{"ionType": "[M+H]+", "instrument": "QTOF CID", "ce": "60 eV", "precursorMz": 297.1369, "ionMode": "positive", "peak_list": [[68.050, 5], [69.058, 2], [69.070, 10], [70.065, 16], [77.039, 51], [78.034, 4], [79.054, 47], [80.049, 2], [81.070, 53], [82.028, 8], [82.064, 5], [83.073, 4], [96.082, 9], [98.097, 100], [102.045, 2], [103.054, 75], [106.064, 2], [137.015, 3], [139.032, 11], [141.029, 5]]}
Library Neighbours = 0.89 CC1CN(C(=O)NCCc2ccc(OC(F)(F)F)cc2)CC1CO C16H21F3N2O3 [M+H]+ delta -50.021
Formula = C15H21ClN2O2
Fragments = 103.054 C8H7+, 98.097 C6H12N+, 81.070 C6H9+, 79.054 C6H7+, 77.039 C6H5+
Diagnostic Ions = 77.039 = phenyl
Groups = alcohol, urea, benzene ring, piperidine, aryl chloride
Smiles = CC1CC(O)CN(C(=O)NCCc2cccc(Cl)c2)C1
